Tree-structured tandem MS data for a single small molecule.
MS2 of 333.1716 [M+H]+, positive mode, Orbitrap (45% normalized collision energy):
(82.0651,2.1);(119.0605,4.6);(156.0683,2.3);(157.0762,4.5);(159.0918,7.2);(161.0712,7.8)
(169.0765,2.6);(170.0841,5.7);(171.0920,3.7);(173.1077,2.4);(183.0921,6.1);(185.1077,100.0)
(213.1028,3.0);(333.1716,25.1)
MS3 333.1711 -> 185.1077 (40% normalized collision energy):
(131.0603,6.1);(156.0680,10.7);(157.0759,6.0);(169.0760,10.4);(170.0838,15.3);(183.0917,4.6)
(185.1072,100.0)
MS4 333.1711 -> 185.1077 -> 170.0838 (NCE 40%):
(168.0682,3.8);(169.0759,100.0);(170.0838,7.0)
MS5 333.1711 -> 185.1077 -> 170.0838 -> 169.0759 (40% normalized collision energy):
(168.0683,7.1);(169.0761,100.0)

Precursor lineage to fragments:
C20H21N4O+ -(C8H8N2O)-> C12H13N2+ -(CH3)-> C11H10N2+ -(H)-> C11H9N2+
Best-fit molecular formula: C20H20N4O. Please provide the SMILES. Cc1ccc2oc(N3CCC(c4nc5ccccc5[nH]4)CC3)nc2c1.
